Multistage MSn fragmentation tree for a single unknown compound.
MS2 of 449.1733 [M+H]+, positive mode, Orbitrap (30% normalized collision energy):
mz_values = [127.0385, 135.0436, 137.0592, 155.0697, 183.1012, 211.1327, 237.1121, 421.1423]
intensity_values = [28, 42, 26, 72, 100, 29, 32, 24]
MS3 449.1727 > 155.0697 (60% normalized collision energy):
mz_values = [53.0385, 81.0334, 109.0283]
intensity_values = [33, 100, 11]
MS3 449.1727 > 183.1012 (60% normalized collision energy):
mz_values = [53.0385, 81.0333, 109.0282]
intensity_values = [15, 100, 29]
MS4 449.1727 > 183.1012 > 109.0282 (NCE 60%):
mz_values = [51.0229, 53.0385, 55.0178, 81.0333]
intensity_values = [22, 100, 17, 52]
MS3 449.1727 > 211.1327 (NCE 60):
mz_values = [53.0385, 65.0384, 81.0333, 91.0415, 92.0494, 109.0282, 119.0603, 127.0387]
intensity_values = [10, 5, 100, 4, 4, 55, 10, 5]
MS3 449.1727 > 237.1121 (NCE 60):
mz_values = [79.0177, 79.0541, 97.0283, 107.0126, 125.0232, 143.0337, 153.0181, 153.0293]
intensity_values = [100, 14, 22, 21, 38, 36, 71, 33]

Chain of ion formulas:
C22H29N2O6S+ -(C12H14N2O3S)-> C10H15O3+
C22H29N2O6S+ -(C10H10N2O3S)-> C12H19O3+
C22H29N2O6S+ -(C9H12N2O2S)-> C13H17O4+
formula: C22H28N2O6S
smiles: CCOc1cc(C(=O)Nc2ccc(N3CCCS3(=O)=O)cc2)cc(OCC)c1OCC
